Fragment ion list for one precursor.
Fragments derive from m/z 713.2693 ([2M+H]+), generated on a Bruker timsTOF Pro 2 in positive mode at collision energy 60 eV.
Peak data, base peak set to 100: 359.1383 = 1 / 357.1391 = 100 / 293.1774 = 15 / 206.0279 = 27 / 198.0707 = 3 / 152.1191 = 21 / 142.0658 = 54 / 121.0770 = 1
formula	C18H20N4O2S
smiles	O=S(=O)(Cc1cccc2cccnc12)NCC1CCn2ccnc2C1
